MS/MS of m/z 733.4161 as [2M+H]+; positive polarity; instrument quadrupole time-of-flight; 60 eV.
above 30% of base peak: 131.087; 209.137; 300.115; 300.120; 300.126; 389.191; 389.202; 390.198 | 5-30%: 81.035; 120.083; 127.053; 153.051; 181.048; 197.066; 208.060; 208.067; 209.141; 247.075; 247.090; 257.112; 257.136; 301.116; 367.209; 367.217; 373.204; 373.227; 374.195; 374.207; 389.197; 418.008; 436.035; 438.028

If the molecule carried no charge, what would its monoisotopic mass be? 366.2056. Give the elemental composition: C21H26N4O2. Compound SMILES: CC(=O)Nc1c[nH]nc1C1CCCN(C(=O)C2(C)CCc3ccccc32)C1.
